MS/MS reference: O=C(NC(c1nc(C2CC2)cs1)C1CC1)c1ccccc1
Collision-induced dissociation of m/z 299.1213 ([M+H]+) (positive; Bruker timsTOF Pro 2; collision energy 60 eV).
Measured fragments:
intense (30-100%): 176.053 [C10H10NS+] 162.038 [C9H8NS+] 144.081 [C10H10N+] 130.066 [C9H8N+] 111.014 [C5H5NS+] 97.011 80.050 [C5H6N+] 77.039 [C6H5+]
moderate (5-30%): 149.029 [C8H7NS+] 139.046 [C7H9NS+] 136.023 [C7H6NS+] 124.022 [C6H6NS+] 118.065 [C8H8N+] 117.058 [C8H7N+] 105.034 [C7H5O+] 91.054 84.003 78.036 70.995 65.038
